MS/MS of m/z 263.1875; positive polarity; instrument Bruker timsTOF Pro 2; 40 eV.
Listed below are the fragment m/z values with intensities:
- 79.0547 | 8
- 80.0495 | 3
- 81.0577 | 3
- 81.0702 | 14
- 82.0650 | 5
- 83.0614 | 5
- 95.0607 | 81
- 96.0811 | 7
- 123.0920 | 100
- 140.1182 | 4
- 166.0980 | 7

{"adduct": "[M+H]+", "formula": "C14H22N4O", "smiles": "CC(Cc1cnn(C)c1)NC(=O)NC1CC2CC2C1"}
